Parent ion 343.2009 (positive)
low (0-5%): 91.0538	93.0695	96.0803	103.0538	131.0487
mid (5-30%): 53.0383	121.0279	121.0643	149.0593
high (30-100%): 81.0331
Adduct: [M+H]+
Formula: C20H26N2O3
Smiles: o1cccc1CN1CCC(CNC(=O)c2ccccc2OCC)CC1
Instrument: Orbitrap ID-X
Collision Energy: 60% (normalized)
